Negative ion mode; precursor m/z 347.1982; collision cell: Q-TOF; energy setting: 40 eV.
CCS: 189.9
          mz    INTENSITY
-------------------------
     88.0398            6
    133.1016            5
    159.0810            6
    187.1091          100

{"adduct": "[M-H]-", "neutral_mass": "348.2049", "formula": "C19H28N2O4", "fragments": "187.1091 C8H15N2O3-; 159.0810 C11H11O-; 133.1016 C10H13-; 88.0398 C3H6NO2-", "smiles": "Cc1cc(C)c(CC(=O)N2CCOC(CN(C)CC(=O)O)C2)c(C)c1"}
